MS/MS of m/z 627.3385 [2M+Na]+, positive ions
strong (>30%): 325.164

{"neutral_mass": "302.1743", "formula": "C16H22N4O2", "fragments": "325.164 C16H22N4NaO2+", "instrument": "Bruker timsTOF Pro 2", "collision_energy": "40 eV", "ccs": "241.5"}
